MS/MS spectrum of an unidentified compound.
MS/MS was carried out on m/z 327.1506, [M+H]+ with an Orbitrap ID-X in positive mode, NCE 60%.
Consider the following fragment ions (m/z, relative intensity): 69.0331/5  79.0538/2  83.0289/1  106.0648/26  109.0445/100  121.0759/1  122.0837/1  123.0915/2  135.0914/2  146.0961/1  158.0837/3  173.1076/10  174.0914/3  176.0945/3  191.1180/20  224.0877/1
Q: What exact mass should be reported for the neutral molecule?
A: 326.1431
Q: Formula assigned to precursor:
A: C19H20FN2O2+
Q: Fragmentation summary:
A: 191.1180 C11H15N2O+; 173.1076 C11H13N2+; 109.0445 C7H6F+; 106.0648 C7H8N+; 69.0331 C4H5O+
Q: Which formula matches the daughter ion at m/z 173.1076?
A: C11H13N2+
Q: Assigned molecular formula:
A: C19H19FN2O2
Q: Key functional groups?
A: amide, lactam, benzene ring, aryl fluoride
Q: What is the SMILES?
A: Cc1ccc(NC(=O)Cc2ccc(F)cc2)cc1N1CCCC1=O
